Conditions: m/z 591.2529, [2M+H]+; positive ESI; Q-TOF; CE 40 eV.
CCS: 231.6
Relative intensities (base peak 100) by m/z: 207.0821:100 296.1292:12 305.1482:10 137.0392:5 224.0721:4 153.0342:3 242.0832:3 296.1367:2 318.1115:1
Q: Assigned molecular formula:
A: C15H18FNO4
Q: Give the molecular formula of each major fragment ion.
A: 296.1292 C15H19FNO4+; 224.0721 C11H11FNO3+; 207.0821 C12H12FO2+; 153.0342 C8H6FO2+; 137.0392 C8H6FO+
Q: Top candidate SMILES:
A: CN(CC(=O)O)C(=O)c1ccc(F)c(COCC2CC2)c1
